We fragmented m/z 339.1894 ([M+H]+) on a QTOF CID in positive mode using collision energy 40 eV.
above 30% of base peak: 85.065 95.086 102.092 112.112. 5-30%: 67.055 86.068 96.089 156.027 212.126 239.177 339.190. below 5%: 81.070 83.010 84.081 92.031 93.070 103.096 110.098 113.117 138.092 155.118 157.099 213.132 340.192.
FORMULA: C15H25F3N2O3
SMILES: CC1(NC(=O)NCC2CCCCC2OCC(F)(F)F)CCOC1
